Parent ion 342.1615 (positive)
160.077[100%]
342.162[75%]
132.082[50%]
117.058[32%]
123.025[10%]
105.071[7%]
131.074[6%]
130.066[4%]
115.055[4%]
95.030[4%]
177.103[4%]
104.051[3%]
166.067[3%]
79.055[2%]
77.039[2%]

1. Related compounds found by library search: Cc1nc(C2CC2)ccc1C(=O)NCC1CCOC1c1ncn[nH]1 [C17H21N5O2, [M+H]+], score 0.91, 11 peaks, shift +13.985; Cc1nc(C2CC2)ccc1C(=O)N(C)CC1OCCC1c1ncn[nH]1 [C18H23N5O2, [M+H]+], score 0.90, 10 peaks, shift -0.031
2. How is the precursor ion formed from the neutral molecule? [M+H]+
3. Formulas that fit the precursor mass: C19H20FN3O2 (+0.8 ppm), C19H23N3OS (-5.7 ppm), C11H25ClFN7S (-6.6 ppm); 43 CHNOPSFCl formulas within 10 ppm
4. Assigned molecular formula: C19H20FN3O2
5. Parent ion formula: C19H21FN3O2+
6. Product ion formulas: 131.074 C9H9N+, 123.025 C7H4FO+, 95.030 C6H4F+
7. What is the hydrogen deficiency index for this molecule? 11
8. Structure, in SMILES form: c1(C(=O)NCCNC(=O)c2ccc(C3CC3)nc2C)ccc(F)cc1
9. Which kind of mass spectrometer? Bruker timsTOF Pro 2
10. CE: stepped 20/40/60 eV
11. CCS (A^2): 189.0
